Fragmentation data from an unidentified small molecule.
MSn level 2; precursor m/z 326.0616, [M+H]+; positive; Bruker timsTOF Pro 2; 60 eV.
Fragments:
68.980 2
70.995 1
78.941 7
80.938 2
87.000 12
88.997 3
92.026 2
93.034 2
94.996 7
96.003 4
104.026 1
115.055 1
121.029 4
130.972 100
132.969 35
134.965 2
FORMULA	C15H16ClNO3S
SMILES	CN(CCO)C(=O)c1ccc(OCc2ccc(Cl)s2)cc1
